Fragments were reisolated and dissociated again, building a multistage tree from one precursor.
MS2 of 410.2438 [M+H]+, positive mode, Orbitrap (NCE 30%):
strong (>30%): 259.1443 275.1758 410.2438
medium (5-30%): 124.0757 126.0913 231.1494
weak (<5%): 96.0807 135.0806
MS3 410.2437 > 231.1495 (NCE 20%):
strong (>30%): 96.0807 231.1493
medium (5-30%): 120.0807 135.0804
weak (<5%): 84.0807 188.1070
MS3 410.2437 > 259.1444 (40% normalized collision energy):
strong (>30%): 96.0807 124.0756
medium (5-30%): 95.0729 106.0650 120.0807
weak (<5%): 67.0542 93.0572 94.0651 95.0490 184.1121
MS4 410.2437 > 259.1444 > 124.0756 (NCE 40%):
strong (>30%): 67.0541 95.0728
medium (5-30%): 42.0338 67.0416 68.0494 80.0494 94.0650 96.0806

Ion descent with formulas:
C24H32N3O3+ -(C10H13NO2)-> C14H19N2O+
C24H32N3O3+ -(C9H13NO)-> C15H19N2O2+ -(C8H9NO)-> C7H10NO+
{"formula": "C24H31N3O3", "smiles": "COc1ccc(CCNC(=O)C2CCN(CC(=O)Nc3ccc(C)cc3)CC2)cc1"}
